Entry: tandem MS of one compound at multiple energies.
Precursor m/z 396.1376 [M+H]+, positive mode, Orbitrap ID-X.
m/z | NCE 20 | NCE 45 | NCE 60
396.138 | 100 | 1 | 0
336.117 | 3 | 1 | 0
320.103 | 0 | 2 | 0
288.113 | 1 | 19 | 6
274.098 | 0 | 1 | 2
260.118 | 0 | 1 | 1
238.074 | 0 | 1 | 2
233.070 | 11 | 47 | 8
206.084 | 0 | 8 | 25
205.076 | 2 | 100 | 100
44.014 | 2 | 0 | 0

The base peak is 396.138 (C21H22N3O3S+) when the collision energy is low and 205.076 (C14H9N2+) when it is high.
1. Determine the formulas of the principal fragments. 288.113 C18H14N3O+, 233.070 C15H9N2O+, 205.076 C14H9N2+
2. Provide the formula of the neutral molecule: C21H21N3O3S
3. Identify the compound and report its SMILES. COC(=O)C(CCSC)NC(=O)c1cc(-c2ccccn2)nc2ccccc12
